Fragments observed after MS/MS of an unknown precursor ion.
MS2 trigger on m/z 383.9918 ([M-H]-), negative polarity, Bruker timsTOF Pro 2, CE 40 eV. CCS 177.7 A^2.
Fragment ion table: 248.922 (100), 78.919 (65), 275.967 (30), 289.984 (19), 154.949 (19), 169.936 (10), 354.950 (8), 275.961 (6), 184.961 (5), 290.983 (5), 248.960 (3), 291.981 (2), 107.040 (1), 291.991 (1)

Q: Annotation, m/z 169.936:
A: C6H3BrO-
Q: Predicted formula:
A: C15H16BrNO4S
Q: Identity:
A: 4-bromo-N-(2-ethoxyphenyl)-3-methoxybenzene-1-sulfonamide
Q: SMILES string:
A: CCOc1ccccc1NS(=O)(=O)c1ccc(Br)c(OC)c1
